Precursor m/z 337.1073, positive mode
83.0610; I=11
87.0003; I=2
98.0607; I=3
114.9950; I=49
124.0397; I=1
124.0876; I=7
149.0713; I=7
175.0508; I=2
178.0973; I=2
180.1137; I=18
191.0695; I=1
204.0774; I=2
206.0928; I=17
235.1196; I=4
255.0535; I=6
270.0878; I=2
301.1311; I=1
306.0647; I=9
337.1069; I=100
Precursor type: [M+H]+
Candidate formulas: C12H20N2O7S (+2.7 ppm), C15H17ClN4O3 (+3.3 ppm), C15H16F4O4 (+4.6 ppm), C12H21ClN4O3S (-6.7 ppm), C24H16S (+8.2 ppm); 93 CHNOPSFCl formulas within 10 ppm
Which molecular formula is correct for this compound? C15H17ClN4O3
Major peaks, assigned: 306.0647 C14H13ClN3O3+, 255.0535 C11H12ClN2O3+, 206.0928 C10H12N3O2+, 180.1137 C9H14N3O+, 149.0713 C8H9N2O+, 124.0876 C6H10N3+, 114.9950 C5H4ClO+, 83.0610 C4H7N2+
functional_groups: amide; lactam; furan; imidazole; aryl chloride
2D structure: CN1C(=O)CC(C(=O)NCc2ccc(Cl)o2)C1c1nccn1C
Which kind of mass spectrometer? Bruker timsTOF Pro 2
Energy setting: 20 eV
